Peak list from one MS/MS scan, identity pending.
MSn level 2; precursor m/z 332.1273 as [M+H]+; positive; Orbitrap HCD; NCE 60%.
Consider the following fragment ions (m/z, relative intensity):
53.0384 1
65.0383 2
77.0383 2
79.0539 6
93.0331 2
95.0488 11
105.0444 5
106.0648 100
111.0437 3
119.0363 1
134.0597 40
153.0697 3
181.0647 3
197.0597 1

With [M+H]+ as the ion type, we get M = 332.1273 - 1.0073 = 331.1200.
31 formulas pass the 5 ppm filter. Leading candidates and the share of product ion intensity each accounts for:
C15H18N5O2P +0.6 ppm, 100%
C11H15F2N7O3 -1.3 ppm, 100%
C14H14FN7O2 +2.2 ppm, 100%
C21H17NO3 -2.5 ppm, 97%
Rather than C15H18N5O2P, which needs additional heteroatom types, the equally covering C21H17NO3 is selected (-2.5 ppm, RDBE 14).
Peak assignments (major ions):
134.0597 C8H8NO+, loss of C13H10O2
106.0648 C7H8N+, loss of C14H10O3
95.0488 C6H7O+, loss of C15H11NO2
79.0539 C6H7+, loss of C15H11NO3
Structural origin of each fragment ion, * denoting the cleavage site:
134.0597 *C(=O)N(C)c1ccccc1
106.0648 *N(C)c1ccccc1
79.0539 *c1ccccc1
Verdict: CN(C(=O)c1ccccc1-c1ccccc1C(=O)O)c1ccccc1 (formula C21H17NO3).
